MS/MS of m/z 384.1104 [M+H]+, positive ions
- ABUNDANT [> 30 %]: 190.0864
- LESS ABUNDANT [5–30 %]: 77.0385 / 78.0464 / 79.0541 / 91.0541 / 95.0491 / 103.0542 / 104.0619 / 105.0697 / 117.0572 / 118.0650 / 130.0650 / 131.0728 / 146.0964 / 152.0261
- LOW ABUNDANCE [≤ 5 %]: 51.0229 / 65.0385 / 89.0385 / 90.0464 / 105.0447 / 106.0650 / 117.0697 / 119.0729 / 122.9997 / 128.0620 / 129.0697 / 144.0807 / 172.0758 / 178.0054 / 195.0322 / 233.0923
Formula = C20H18ClN3O3
Diagnostic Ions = 91.0541 = benzyl/tropylium, 77.0385 = phenyl
Smiles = CC(NC(=O)c1cc2cc(Cl)ccc2[nH]1)c1cccc(N2CCOC2=O)c1
Instrument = Orbitrap ID-X, MSn scans merged into one pseudo-MS2
Collision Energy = stepped or merged NCE 15/20/40/60
